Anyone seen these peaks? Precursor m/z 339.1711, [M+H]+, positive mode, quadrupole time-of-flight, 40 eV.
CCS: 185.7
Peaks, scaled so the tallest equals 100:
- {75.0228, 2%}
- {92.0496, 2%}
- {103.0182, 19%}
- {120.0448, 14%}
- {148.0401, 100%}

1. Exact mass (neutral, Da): 338.1630
2. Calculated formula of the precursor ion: C20H23N2O3+
3. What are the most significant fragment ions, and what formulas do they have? 148.0401 C8H6NO2+, 120.0448 C7H6NO+, 103.0182 C7H3O+
4. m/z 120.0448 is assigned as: C7H6NO+
5. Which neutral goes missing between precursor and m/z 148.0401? C12H17NO
6. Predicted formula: C20H22N2O3
7. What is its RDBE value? 11
8. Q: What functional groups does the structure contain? amide, alcohol, benzene ring, piperidine
9. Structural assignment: NC(=O)c1ccc(C(=O)N2CCC(c3ccccc3)C(CO)C2)cc1
